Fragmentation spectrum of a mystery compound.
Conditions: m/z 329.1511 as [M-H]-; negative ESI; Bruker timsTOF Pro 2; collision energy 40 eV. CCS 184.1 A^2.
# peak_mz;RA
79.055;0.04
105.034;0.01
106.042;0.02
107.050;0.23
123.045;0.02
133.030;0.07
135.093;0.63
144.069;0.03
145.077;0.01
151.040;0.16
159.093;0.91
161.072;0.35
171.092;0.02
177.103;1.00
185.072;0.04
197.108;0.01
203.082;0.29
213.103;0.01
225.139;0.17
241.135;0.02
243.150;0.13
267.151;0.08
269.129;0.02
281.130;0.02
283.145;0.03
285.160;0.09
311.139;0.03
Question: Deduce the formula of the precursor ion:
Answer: C18H21N2O4-
Question: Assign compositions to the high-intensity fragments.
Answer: 203.082 C11H11N2O2-, 177.103 C10H13N2O-, 161.072 C9H9N2O-, 159.093 C10H11N2-, 135.093 C8H11N2-
Question: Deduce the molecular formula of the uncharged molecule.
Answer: C18H22N2O4
Question: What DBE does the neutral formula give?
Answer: 9
Question: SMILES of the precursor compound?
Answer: CC(=O)Nc1c(C)ccc(NC(=O)C2CC=CCC2C(=O)O)c1C
